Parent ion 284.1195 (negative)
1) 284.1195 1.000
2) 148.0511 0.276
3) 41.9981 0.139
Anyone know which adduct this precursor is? [M-H]-
Identify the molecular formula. C16H16FN3O
Structurally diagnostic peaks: 41.9981 = cyanate
In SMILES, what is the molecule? Cc1cc(CNC(=O)C2CC2c2ccc(F)cc2)ncn1
Which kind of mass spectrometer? Orbitrap ID-X
Energy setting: NCE 20%
